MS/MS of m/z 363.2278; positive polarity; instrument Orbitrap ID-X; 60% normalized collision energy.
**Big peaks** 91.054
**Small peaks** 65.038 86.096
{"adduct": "[M+H]+", "formula": "C20H30N2O4", "diagnostic_ions": "91.054 = benzyl/tropylium", "class": "Carboxylic acids and derivatives / Amino acids, peptides, and analogues", "smiles": "c1cccc(COC(=O)NC(C(=O)NC(C=O)CC(C)C)C(C)CC)c1", "name": "Z-Ile-Leu-aldehyde"}
